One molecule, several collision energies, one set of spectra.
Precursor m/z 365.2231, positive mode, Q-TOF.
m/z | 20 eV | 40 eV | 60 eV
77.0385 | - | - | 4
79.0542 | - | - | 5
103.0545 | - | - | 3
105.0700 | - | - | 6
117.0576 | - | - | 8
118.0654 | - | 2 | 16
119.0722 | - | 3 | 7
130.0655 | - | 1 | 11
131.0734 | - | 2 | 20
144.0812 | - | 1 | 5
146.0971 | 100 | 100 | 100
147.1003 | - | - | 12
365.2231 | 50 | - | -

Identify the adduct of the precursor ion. [M+H]+
Base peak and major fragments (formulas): 146.0971 C10H12N+; 131.0734 C9H9N+; 130.0655 C9H8N+; 118.0654 C8H8N+
Molecular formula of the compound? C23H28N2O2
Report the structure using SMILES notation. CC(C(=O)NCC1(c2ccccc2)CCOCC1)N1CCc2ccccc21
Common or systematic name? 2-(2,3-dihydro-1H-indol-1-yl)-N-[(4-phenyloxan-4-yl)methyl]propanamide
